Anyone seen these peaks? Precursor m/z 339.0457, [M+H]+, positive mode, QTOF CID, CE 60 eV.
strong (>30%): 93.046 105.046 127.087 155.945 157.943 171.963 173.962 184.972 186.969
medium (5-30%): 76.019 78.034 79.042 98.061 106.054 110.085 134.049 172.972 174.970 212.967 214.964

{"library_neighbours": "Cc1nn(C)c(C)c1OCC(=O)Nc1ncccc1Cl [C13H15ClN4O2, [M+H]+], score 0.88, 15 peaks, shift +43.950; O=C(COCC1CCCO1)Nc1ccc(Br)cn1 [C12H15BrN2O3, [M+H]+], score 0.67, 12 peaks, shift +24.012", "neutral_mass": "338.0378", "formula": "C13H15BrN4O2", "smiles": "Cc1nn(C)c(C)c1OCC(=O)Nc1ncccc1Br"}
